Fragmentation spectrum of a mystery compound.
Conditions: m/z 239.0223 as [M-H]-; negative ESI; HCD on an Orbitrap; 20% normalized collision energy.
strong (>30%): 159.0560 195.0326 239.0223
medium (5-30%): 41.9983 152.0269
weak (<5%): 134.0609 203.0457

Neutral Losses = CO2 (carbon dioxide) to 195.0326
Formula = C10H9ClN2O3
Groups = carboxylic acid; urea; benzene ring; aryl chloride
Smiles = O=C(O)c1ccc(Cl)c(N2CCNC2=O)c1
